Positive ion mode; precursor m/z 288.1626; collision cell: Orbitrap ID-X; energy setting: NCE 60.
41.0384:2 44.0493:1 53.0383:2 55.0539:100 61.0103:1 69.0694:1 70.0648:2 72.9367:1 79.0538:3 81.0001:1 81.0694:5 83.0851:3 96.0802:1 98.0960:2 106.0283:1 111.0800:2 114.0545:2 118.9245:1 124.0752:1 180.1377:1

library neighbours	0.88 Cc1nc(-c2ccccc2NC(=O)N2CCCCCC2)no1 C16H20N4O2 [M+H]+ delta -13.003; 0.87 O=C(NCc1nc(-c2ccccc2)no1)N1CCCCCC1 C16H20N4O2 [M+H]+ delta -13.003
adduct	[M+H]+
candidate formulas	C14H25NO3S (-0.7 ppm), C15H18FN5 (+2.4 ppm), C11H23F2NO5 (+3.1 ppm), C14H23ClFN3 (-3.9 ppm), C7H22FN7O2S (+4.7 ppm); 6 CHNOPSFCl formulas within 5 ppm
formula	C14H25NO3S
precursor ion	C14H26NO3S+
fragments	83.0851 C6H11+, 81.0694 C6H9+, 55.0539 C4H7+
rdbe	3
groups	amide, sulfone
smiles	CCCC1(C(=O)N2CCCC(S(C)(=O)=O)CC2)CC1
